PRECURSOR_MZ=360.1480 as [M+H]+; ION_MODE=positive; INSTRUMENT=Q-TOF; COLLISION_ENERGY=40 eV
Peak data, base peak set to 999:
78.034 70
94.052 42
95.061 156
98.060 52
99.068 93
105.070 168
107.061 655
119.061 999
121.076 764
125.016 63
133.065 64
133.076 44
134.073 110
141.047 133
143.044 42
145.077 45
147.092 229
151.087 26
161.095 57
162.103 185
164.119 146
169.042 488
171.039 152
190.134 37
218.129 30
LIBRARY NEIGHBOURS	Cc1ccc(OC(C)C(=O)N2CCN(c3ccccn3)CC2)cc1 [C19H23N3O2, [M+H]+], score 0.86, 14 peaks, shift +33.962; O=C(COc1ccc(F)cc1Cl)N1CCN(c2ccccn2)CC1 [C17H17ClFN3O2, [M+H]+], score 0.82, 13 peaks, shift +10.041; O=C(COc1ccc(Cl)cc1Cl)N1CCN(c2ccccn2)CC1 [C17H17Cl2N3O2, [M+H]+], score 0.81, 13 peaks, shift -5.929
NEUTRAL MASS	359.1401
CANDIDATE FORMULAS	C19H22ClN3O2 (+1.9 ppm), C17H21N5O2S (-2.4 ppm), C10H26N5O5PS (+4.2 ppm); 69 CHNOPSFCl formulas within 10 ppm
FORMULA	C19H22ClN3O2
FRAGMENTS	121.076 C7H9N2+; 119.061 C7H7N2+; 107.061 C6H7N2+
SMILES	Cc1ccc(Cl)c(OC(C)C(=O)N2CCN(c3ccccn3)CC2)c1
